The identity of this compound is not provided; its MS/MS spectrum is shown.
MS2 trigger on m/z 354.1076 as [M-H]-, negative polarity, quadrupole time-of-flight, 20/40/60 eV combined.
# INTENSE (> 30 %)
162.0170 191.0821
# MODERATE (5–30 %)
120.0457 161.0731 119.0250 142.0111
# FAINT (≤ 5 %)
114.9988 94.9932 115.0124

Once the [M-H]- adduct is accounted for, M = 354.1076 + 1.0073 = 355.1149 Da.
Accurate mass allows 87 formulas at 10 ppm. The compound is C16H16F3N3O3 (+1.4 ppm, 9 rings plus double bonds).
Working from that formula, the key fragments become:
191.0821 C10H11N2O2-, loss of C6H4F3NO
162.0170 C6H3F3NO-, loss of C10H12N2O2
142.0111 C6H2F2NO-, loss of C10H13FN2O2
119.0250 C6H3N2O-, loss of C10H12F3NO2
Likely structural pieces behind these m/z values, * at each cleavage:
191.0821 *CC(C)(C)NC(=O)c1ccc(O)nc1
162.0170 *Oc1ccc(C(F)(F)F)cn1
119.0250 *NC(=O)c1ccc(*)nc1
We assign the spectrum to 6-hydroxy-N-(2-methyl-1-{[5-(trifluoromethyl)pyridin-2-yl]oxy}propan-2-yl)pyridine-3-carboxamide, formula C16H16F3N3O3, SMILES CC(C)(COc1ccc(C(F)(F)F)cn1)NC(=O)c1ccc(O)nc1.
